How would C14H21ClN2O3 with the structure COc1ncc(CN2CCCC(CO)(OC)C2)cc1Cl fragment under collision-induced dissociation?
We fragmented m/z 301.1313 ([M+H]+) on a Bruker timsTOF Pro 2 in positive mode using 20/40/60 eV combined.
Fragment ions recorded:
87.000 ... 29.8
114.995 ... 6.0
128.026 ... 5.6
156.022 ... 100.0
269.106 ... 22.0
301.132 ... 33.7
